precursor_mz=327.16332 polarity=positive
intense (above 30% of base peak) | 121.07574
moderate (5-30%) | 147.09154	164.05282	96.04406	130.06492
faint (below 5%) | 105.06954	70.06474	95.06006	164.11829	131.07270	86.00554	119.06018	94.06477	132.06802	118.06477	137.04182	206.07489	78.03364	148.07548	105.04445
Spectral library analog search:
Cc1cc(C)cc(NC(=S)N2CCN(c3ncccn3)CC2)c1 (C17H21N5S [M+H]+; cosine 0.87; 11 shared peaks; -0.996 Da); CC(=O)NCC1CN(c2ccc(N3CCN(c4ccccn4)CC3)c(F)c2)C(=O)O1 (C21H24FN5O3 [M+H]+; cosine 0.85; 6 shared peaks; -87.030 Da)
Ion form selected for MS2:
[M+H]+
Theoretical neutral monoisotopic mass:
326.1565
Provide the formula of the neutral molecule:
C18H22N4S
Formula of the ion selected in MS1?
C18H23N4S+
Proposed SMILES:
Cc1ccc(NC(=S)N2CCN(c3ccccn3)CC2)c(C)c1
Identify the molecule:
N-(2,4-dimethylphenyl)-4-pyridin-2-ylpiperazine-1-carbothioamide
MS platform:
Orbitrap ID-X
Energy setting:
NCE 60%
